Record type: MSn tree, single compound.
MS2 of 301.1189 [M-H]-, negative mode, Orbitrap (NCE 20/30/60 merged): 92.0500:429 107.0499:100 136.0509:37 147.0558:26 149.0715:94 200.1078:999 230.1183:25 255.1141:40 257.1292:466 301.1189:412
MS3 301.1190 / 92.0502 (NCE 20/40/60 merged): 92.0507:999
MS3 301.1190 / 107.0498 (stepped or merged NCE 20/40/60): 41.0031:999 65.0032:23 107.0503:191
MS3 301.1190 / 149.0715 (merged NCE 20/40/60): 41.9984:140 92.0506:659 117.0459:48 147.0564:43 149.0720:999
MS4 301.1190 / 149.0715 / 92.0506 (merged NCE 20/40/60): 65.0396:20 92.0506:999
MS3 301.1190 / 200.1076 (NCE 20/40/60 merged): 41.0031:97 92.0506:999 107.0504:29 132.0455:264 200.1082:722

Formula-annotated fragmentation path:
C16H17N2O4-, minus C10H11NO4 gives C6H6N-
C16H17N2O4-, minus C9H10N2O3 gives C7H7O-
C16H17N2O4-, minus C8H8O3 gives C8H9N2O-, minus C2H3NO gives C6H6N-
C16H17N2O4-, minus C3H3NO3 gives C13H14NO-
Question: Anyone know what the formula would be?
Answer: C16H18N2O4
Question: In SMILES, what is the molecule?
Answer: O=C(O)CNC(=O)c1ccc(NC(=O)CC2C=CCC2)cc1
